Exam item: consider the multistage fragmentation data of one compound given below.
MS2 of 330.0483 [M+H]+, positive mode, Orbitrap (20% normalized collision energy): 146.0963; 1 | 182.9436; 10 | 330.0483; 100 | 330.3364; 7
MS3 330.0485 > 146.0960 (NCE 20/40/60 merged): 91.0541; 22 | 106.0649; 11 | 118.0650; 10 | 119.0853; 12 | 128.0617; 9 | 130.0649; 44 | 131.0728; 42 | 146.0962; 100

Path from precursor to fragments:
C17H17BrNO+ -(C7H5BrO)-> C10H12N+
Q: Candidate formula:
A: C17H16BrNO
Q: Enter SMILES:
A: O=C(Nc1cccc2c1CCCC2)c1ccc(Br)cc1
Q: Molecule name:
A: 4-bromo-N-(5,6,7,8-tetrahydronaphthalen-1-yl)benzamide
